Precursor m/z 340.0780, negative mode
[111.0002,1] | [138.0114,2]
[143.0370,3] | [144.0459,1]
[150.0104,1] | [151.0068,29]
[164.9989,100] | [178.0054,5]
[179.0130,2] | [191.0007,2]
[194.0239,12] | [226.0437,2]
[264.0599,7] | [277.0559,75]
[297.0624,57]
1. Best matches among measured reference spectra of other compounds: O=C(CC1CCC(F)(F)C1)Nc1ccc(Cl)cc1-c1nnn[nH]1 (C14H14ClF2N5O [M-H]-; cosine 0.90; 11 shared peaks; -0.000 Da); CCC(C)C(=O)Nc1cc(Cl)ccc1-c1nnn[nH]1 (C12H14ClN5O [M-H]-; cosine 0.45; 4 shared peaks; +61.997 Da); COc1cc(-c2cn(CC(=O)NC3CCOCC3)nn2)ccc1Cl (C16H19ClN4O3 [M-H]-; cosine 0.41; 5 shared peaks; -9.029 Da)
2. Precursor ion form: [M-H]-
3. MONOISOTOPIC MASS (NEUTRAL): 341.0855
4. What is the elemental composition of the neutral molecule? C14H14ClF2N5O
5. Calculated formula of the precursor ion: C14H13ClF2N5O-
6. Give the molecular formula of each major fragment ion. 194.0239 C7H5ClN5-; 178.0054 C9H5ClNO-
7. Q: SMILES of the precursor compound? c1(NC(=O)CC2CCC(F)(F)C2)cc(Cl)ccc1-c1nnn[nH]1
8. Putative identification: N-[5-chloro-2-(1H-1,2,3,4-tetrazol-5-yl)phenyl]-2-(3,3-difluorocyclopentyl)acetamide
9. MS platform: Bruker timsTOF Pro 2
10. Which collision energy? 40 eV
11. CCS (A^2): 176.4
